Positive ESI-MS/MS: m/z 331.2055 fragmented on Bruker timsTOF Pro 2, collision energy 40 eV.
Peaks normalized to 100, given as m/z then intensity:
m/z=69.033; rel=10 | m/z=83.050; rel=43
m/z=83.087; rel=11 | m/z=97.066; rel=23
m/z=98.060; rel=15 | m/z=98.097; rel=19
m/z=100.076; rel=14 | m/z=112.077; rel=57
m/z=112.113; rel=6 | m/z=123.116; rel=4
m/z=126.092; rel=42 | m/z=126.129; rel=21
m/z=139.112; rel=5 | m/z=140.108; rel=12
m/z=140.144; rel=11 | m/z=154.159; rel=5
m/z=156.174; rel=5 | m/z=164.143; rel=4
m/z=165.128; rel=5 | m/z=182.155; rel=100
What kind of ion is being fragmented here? [M+H]+
What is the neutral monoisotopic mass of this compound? 330.1977
Calculated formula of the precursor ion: C16H31N2O3S+
Dominant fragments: 182.155 C11H20NO+; 126.129 C8H16N+; 126.092 C7H12NO+; 112.077 C6H10NO+; 98.097 C6H12N+; 98.060 C5H8NO+; 97.066 C6H9O+; 83.050 C5H7O+
Chemical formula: C16H30N2O3S
Key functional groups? urea
Elucidated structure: C1CC1S(=O)(=O)CCNC(=O)N1CCC(C)(C)CC(C)(C)C1
